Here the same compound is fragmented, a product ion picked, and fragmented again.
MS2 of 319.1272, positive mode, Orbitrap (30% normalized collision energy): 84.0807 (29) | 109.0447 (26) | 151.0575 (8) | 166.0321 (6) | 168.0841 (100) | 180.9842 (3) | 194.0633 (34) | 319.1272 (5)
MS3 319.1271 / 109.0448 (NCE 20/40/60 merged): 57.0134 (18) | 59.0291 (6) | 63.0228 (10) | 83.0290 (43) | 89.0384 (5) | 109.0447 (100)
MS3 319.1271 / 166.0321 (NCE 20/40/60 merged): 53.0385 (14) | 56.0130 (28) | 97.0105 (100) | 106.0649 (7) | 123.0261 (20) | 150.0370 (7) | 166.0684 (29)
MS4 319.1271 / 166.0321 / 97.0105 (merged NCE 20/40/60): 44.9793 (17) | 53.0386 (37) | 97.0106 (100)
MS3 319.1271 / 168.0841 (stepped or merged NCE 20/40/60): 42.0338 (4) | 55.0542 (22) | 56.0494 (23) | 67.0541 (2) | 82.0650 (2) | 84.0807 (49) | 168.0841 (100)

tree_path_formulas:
C17H20FN2OS+, minus C10H14N2OS gives C7H6F+
C17H20FN2OS+, minus C9H12FN gives C8H8NOS+, minus C3H3NO gives C5H5S+
C17H20FN2OS+, minus C8H6FNO gives C9H14NS+
1. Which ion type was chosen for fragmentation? [M+H]+
2. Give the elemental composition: C17H19FN2OS
3. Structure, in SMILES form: O=C(NCc1ccc(F)cc1)N1CCC(c2cccs2)CC1
